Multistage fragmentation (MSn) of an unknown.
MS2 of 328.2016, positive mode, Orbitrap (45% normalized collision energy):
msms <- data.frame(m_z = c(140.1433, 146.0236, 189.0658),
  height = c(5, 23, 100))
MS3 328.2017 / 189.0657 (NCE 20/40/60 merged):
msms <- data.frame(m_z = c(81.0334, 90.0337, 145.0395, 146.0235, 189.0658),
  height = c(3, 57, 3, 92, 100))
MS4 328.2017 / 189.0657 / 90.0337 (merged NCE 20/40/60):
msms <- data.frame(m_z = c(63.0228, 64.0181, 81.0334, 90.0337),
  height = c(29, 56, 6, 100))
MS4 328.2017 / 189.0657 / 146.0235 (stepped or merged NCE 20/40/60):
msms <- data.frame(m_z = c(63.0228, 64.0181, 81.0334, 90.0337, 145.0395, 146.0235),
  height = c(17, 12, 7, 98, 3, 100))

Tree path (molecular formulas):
C19H26N3O2+, minus C9H17N gives C10H9N2O2+, minus C2H5N gives C8H4NO2+
ADDUCT	[M+H]+
FORMULA	C19H25N3O2
SMILES	c1ccc2nc(N3CCC4CCCCC4C3)n(CCO)c(=O)c2c1
